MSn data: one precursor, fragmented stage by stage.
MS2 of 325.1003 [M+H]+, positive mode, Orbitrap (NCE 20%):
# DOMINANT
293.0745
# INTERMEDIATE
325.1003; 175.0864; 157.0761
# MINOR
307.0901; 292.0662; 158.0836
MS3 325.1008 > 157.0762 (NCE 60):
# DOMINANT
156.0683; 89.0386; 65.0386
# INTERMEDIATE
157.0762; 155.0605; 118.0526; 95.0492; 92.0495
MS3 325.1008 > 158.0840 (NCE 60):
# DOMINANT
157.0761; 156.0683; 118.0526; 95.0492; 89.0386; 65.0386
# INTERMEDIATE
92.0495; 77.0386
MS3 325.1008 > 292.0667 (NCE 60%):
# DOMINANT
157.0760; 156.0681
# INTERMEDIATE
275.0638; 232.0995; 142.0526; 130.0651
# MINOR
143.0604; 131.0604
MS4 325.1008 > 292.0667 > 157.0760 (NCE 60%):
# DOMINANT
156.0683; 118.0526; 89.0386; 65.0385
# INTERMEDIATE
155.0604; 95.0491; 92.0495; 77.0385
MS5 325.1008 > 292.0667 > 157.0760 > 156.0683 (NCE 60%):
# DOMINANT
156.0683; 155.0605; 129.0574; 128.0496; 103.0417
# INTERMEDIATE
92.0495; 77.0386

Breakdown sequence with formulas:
C18H17N2O2S+ -(C8H8O2S)-> C10H9N2+
C18H17N2O2S+ -(C8H7O2S)-> C10H10N2+
C18H17N2O2S+ -(CH5O)-> C17H12N2OS+ -(C7H3OS)-> C10H9N2+ -(H)-> C10H8N2+
{"formula": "C18H16N2O2S", "smiles": "COC(=O)c1ccccc1SCc1nc2ccccc2nc1C"}
